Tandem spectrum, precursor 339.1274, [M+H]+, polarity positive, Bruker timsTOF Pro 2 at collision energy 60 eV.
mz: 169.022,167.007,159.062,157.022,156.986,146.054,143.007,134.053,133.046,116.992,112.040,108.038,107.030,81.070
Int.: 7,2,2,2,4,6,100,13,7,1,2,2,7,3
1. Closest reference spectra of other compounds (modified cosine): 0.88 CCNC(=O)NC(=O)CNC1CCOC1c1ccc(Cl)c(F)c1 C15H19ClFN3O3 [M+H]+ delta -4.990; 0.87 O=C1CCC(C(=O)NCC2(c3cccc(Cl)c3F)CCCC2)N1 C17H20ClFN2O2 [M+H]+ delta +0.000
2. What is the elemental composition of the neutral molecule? C17H20ClFN2O2
3. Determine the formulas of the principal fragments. 169.022 C9H7ClF+, 143.007 C7H5ClF+, 134.053 C9H7F+, 133.046 C9H6F+, 107.030 C7H4F+
4. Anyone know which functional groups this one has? amide, benzene ring, aryl fluoride, aryl chloride
5. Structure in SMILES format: C1CC1(C(N)=O)C(=O)NCC1(c2cccc(Cl)c2F)CCCC1
